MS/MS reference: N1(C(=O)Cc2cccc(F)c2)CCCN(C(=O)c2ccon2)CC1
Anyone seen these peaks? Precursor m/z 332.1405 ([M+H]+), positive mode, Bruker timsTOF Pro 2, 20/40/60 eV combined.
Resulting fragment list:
strong (>30%): 109.0450 [C7H6F+] 196.1086 [C9H14N3O2+]
medium (5-30%): 96.0082 [C4H2NO2+] 125.0348 [C5H5N2O2+] 153.0663 [C7H9N2O2+] 332.1409 [C17H19FN3O3+]
weak (<5%): 82.0290 [C4H4NO+] 83.0296 99.0919 [C5H11N2+] 127.0869 [C6H11N2O+] 139.0504 [C6H7N2O2+] 179.0816 [C9H11N2O2+]
Collision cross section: 169.2
